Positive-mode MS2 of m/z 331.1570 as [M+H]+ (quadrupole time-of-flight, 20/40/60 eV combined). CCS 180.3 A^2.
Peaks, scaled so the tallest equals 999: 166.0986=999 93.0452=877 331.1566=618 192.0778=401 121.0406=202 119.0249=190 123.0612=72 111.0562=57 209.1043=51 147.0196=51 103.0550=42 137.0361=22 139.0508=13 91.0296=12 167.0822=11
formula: C17H19FN4O2
smiles: CC(NC(=O)Nc1ccnc(C(=O)N(C)C)c1)c1ccc(F)cc1
name: 4-({[(1R)-1-(4-fluorophenyl)ethyl]carbamoyl}amino)-N,N-dimethylpyridine-2-carboxamide
